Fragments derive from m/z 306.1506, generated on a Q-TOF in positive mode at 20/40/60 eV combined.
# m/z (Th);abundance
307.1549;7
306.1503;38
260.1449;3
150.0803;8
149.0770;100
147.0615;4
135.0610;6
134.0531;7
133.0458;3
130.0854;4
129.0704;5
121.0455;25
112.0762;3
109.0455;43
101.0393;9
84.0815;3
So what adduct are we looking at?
[M+H]+
Hallmark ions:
109.0455 = fluorobenzyl
Molecular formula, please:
C17H20FNO3
Total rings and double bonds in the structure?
8
What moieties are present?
carboxylic acid, amide, benzene ring, pyrrolidine, aryl fluoride
Structural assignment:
CC1(C(=O)O)CCN(C(=O)C2(c3cccc(F)c3)CCC2)C1
